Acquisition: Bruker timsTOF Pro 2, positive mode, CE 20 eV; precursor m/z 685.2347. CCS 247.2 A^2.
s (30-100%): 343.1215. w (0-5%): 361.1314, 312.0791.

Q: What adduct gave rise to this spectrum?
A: [2M+H]+
Q: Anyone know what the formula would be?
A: C19H19ClN2O2
Q: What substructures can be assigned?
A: amide; benzene ring; aryl chloride
Q: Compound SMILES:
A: CNC(=O)c1ccc(Cl)c(NC(=O)C2CCCc3ccccc32)c1
